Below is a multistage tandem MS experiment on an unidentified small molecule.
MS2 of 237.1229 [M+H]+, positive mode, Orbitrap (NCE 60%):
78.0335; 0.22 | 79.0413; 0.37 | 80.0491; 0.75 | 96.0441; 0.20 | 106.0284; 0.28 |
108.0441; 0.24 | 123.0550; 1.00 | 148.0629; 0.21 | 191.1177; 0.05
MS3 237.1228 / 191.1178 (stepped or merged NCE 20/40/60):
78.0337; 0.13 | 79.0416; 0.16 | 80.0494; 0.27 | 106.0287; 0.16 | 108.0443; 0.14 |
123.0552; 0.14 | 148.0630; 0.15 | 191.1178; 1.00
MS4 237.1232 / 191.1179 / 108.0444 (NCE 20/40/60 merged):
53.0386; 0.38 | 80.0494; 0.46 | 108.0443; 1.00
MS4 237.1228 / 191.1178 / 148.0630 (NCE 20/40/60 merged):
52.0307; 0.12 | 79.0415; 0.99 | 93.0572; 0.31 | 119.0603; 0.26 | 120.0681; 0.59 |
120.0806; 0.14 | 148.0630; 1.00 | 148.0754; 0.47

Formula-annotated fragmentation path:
C12H17N2O3+, minus CH2O2 gives C11H15N2O+, minus C5H9N gives C6H6NO+
C12H17N2O3+, minus CH2O2 gives C11H15N2O+, minus C3H7 gives C8H8N2O+
- Composition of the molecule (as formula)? C12H16N2O3
- Candidate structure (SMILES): C(=O)(NC(C)(C(=O)O)C(C)C)c1cccnc1
